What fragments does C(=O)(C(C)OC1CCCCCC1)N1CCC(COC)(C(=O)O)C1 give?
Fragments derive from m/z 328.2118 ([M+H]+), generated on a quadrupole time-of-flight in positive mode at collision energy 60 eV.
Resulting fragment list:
[110.061,999] [82.066,390] [83.050,290] [113.060,109] [80.050,104] [114.092,80] [99.044,72] [110.097,71] [97.029,55] [142.087,51]
[140.108,50] [85.066,45] [186.114,42] [108.082,41] [84.082,39] [92.050,33] [129.055,32] [112.076,32] [81.034,28] [93.058,25]
